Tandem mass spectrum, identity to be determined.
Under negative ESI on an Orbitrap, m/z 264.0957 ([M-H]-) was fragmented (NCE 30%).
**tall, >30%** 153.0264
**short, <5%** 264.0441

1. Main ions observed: 153.0264 C7H3F2N2-
2. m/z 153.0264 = C7H3F2N2-
3. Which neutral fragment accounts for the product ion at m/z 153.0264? C6H9NO
4. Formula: C13H13F2N3O
5. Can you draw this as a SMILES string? c1c(F)c(F)cc2c1ncn2CCC(=O)NC1CC1
